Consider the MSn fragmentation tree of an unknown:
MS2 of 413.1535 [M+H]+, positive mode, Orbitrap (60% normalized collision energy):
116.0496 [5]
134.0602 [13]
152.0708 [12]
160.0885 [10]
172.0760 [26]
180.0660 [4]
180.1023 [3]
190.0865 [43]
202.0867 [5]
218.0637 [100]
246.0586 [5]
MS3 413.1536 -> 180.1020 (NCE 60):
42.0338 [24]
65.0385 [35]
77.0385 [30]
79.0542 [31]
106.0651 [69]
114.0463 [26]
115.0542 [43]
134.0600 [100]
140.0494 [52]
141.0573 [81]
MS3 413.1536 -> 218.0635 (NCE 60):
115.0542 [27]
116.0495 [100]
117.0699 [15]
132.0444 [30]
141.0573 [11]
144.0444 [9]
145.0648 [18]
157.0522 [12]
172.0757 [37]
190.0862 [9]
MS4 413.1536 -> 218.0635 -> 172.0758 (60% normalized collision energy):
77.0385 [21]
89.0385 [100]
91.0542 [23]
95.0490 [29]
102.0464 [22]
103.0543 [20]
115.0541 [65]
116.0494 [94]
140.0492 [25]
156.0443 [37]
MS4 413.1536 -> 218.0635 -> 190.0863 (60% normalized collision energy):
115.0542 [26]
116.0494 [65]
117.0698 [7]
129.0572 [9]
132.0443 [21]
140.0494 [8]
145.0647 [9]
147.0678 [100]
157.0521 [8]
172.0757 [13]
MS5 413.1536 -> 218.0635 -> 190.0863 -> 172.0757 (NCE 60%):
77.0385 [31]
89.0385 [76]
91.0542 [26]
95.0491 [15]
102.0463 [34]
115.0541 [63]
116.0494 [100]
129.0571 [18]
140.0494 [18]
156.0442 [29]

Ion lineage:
C22H25N2O4S+ -(C12H11NO2S)-> C10H14NO2+
C22H25N2O4S+ -(C10H13NO3)-> C12H12NOS+ -(CH2S)-> C11H10NO+
Q: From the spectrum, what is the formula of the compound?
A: C22H24N2O4S
Q: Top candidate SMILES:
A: CCOC(=O)c1c(C)[nH]c(C(=O)CSc2cc(C)c3ccc(OC)cc3n2)c1C
